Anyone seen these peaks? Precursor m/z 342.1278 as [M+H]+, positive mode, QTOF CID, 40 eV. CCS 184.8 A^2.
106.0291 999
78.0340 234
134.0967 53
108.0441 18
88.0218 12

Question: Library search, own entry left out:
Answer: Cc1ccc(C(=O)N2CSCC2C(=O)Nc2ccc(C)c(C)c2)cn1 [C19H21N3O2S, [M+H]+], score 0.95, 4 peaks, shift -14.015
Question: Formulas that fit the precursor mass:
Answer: C18H16F5N (+0.7 ppm), C18H19N3O2S (+2.1 ppm), C11H21F5NO3P (+7.6 ppm), C10H17F6N3O3 (+9.1 ppm); 65 CHNOPSFCl formulas within 10 ppm
Question: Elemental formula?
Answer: C18H19N3O2S
Question: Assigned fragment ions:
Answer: 134.0967 C9H12N+; 106.0291 C6H4NO+; 78.0340 C5H4N+
Question: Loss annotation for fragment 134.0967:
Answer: C9H8N2O2S
Question: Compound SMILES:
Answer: Cc1ccc(NC(=O)C2CSCN2C(=O)c2cccnc2)cc1C
